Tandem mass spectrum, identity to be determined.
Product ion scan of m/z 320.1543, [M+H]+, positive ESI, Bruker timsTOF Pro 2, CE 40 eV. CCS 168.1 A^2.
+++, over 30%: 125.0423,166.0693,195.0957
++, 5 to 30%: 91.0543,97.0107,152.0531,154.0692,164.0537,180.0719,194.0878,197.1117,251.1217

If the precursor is [M+H]+, then M = 320.1543 - 1.0073 = 319.1470 Da.
A 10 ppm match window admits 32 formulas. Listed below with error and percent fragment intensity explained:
C15H21N5OS +1.1 ppm, 100%
C12H22FN5O2S -2.5 ppm, 100%
C13H26N3O2PS -4.1 ppm, 100%
Fragment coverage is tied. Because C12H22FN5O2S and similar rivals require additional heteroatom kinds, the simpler C15H21N5OS is chosen (+1.1 ppm; RDBE 8).
Major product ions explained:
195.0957 C10H15N2S+, loss of C5H7N3O
166.0693 C9H12NS+, loss of C6H10N4O
164.0537 C9H10NS+, loss of C6H12N4O
154.0692 C8H12NS+, loss of C7H10N4O
125.0423 C7H9S+, loss of C8H13N5O
Output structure Cc1nc2c(s1)CCCC2CN(C)C(=O)C(C)n1cncn1, formula C15H21N5OS.
